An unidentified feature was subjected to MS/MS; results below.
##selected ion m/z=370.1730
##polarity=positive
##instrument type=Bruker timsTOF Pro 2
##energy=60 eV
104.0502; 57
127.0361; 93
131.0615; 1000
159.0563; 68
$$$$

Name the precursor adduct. [M+H]+
Formula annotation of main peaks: 159.0563 C9H7N2O+, 127.0361 C7H5F2+
Formula: C21H21F2N3O
Can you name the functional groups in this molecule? amide; benzene ring; pyridine; aryl fluoride
Report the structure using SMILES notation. O=C(Cc1c[nH]c2ncccc12)N(Cc1cc(F)ccc1F)C1CCCC1
